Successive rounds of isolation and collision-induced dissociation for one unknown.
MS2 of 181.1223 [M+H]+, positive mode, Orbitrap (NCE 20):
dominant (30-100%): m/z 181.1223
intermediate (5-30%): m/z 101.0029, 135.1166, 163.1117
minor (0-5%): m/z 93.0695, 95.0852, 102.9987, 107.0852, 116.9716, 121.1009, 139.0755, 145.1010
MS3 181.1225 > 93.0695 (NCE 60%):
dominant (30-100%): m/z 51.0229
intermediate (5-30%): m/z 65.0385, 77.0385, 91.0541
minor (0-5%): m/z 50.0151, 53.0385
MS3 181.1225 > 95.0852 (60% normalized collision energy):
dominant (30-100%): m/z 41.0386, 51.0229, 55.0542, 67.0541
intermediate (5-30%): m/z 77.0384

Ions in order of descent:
C11H17O2+ -(C4H8O2)-> C7H9+
C11H17O2+ -(C4H6O2)-> C7H11+
{"formula": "C11H16O2", "class": "Benzofurans", "name": "Dihydroactinidiolide", "smiles": "CC1(C)CCCC2(C)OC(=O)C=C12", "reported_from": "Nicotiana tabacum, Vitis vinifera, Centipeda minima, among others"}
